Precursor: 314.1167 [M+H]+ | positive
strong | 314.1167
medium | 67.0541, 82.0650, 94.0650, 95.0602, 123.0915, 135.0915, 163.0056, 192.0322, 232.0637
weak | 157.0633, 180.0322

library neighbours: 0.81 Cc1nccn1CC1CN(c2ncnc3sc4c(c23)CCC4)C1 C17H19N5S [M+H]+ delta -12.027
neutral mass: 313.1094
candidate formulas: C16H16ClN5 (0.0 ppm), C16H15F4NO (+1.4 ppm), C12H17FN5O2P (-3.1 ppm), C14H20FN3S2 (+3.7 ppm); 21 CHNOPSFCl formulas within 5 ppm
formula: C16H16ClN5
precursor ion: C16H17ClN5+
fragments: 192.0322 C9H7ClN3+, 135.0915 C8H11N2+, 123.0915 C7H11N2+, 95.0602 C5H7N2+, 94.0650 C6H8N+
smiles: Cc1nccn1CC1CN(c2ncnc3ccc(Cl)cc23)C1
instrument: Orbitrap ID-X
collision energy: stepped or merged NCE 20/45/60
